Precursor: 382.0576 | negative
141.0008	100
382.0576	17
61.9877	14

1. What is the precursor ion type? [M-H]-
2. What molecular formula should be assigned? C17H18FNO4S2
3. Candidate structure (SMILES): O=S(=O)(c1ccccc1)C1CCN(S(=O)(=O)Cc2cccc(F)c2)C1
4. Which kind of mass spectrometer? Orbitrap ID-X
5. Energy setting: NCE 20
